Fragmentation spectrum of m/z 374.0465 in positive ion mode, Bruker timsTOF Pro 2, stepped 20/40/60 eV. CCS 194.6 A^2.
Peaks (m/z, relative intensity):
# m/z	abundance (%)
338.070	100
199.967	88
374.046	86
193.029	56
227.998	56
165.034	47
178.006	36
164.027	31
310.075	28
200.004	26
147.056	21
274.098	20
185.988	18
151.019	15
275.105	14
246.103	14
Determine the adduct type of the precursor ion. [M+H]+. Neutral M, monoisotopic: 373.0385. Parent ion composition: C18H14Cl2N3O2+. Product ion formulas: 338.070 C18H13ClN3O2+; 227.998 C10H8Cl2NO+; 199.967 C8H4Cl2NO+; 178.006 C9H5ClNO+; 164.027 C9H7ClN+. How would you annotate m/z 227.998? C10H8Cl2NO+. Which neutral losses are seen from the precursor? ClH (hydrogen chloride) to 338.070. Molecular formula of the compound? C18H13Cl2N3O2. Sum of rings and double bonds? 13. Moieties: amide; benzene ring; pyridine; aryl chloride. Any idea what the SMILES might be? O=C(c1cc(-c2cccnc2)on1)N1CCCc2cc(Cl)cc(Cl)c21. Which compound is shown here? 6,8-dichloro-1-[5-(pyridin-3-yl)-1,2-oxazole-3-carbonyl]-1,2,3,4-tetrahydroquinoline.
